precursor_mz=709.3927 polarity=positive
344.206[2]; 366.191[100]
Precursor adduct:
[2M+Na]+
Which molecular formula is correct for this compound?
C18H25N5O2
Fragment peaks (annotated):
366.191 C18H25N5NaO2+
Instrument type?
Bruker timsTOF Pro 2
Collision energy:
40 eV
Collision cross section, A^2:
268.6
